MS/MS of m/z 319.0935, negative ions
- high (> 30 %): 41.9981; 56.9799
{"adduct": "[M-H]-", "candidate_formulas": "C13H18F2N2O3S (+0.5 ppm), C11H20F4N2S2 (+1.2 ppm), C17H21O2PS (+2.5 ppm), C8H13F5N6O2 (-3.9 ppm), C10H16F4N2O5 (+3.9 ppm); 33 CHNOPSFCl formulas within 5 ppm", "formula": "C13H18F2N2O3S", "fragments": "41.9981 CNO-", "smiles": "C1(O)(CNC(=O)c2cnc(COC)s2)CCC(F)(F)CC1", "instrument": "Orbitrap ID-X", "collision_energy": "NCE 60"}
